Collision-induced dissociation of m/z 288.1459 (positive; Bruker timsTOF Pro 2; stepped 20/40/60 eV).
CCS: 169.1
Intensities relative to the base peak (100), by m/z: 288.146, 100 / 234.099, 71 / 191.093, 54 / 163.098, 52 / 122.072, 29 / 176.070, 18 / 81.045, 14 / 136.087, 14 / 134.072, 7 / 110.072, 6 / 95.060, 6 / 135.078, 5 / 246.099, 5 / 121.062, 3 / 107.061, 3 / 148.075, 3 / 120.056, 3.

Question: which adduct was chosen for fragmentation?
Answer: [M+H]+
Question: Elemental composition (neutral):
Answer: C14H17N5O2
Question: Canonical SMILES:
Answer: CC=CCn1c(=O)c2c(nc3[nH]c(C)c(C)n32)n(C)c1=O
